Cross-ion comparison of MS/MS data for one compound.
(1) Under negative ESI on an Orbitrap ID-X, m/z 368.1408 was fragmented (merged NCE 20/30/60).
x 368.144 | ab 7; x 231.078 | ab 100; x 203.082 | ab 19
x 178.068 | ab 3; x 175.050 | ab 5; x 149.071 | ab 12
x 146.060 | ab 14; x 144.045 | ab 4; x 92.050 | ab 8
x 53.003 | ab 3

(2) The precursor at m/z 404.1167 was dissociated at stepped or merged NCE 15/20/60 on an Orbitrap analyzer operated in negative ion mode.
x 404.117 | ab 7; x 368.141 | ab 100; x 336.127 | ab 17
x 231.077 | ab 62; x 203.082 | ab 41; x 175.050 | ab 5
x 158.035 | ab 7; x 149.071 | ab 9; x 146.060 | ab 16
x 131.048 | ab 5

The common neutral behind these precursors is 369.1481 from 368.1408 as [M-H]-, 369.1473 from 404.1167 as [M+Cl]-.
Formula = C20H20FN3O3
Fragments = from the [M+Cl]- precursor, 368.141 C20H19FN3O3-, 231.077 C12H11N2O3-, 203.082 C11H11N2O2-, 149.071 C8H9N2O-, 146.060 C9H8NO-
Smiles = CNC(=O)c1cccc(NC(=O)C2CC(=O)N(c3ccc(F)c(C)c3)C2)c1
